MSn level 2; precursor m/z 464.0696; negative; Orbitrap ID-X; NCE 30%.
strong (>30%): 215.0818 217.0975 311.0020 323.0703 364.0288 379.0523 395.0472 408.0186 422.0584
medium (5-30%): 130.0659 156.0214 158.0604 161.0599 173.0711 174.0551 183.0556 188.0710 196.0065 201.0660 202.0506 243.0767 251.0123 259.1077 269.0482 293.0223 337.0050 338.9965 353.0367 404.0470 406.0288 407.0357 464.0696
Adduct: [M-H]-
Formula: C20H20ClN3O6S
Name: N-(4-{3-[(5-CHLORO-2-METHOXYPHENYL)SULFAMOYL]-4-METHOXYPHENYL}-3-METHYL-1,2-OXAZOL-5-YL)ACETAMIDE
Smiles: COc1ccc(Cl)cc1NS(=O)(=O)c1cc(-c2c(C)noc2NC(C)=O)ccc1OC
